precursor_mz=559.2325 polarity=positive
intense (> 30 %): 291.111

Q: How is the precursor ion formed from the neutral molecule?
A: [2M+Na]+
Q: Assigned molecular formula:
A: C16H16N2O2
Q: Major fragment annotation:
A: 291.111 C16H16N2NaO2+
Q: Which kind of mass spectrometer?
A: Bruker timsTOF Pro 2
Q: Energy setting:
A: 20 eV
Q: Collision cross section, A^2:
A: 244.1
